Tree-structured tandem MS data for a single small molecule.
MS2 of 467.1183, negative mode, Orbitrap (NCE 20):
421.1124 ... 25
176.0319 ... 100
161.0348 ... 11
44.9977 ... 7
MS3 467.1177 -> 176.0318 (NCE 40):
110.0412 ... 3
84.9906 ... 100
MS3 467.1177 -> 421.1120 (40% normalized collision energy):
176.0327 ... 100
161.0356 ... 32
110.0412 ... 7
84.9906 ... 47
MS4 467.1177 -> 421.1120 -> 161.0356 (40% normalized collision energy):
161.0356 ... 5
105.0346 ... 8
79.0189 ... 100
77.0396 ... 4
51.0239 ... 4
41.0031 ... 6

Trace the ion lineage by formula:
C20H18F3N4O6- -(CH2O2)-> C19H16F3N4O4- -(C11H11F3N2O2)-> C8H5N2O2-
Precursor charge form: [M+HCOO]-
Proposed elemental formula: C19H17F3N4O4
Inferred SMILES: C(CNC(=O)Nc1ccc(OC(F)(F)F)cc1)Cn1nc(-c2ccco2)ccc1=O
